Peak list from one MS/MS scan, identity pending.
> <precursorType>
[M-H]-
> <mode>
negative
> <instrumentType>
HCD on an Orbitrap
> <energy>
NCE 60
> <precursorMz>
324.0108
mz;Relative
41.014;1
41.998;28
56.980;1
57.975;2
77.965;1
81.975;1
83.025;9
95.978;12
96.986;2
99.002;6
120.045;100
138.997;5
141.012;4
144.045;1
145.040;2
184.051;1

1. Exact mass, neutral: 325.0191
2. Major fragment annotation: 138.997 C5H3N2OS-; 120.045 C7H6NO-; 99.002 C3H3N2S-; 95.978 C3N2S-; 41.998 CNO-
3. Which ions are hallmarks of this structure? 41.998 = cyanate
4. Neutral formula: C12H11N3O4S2
5. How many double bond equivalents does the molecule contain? 9
6. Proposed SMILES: CC(=O)Nc1ncc(S(=O)(=O)NC(=O)c2ccccc2)s1
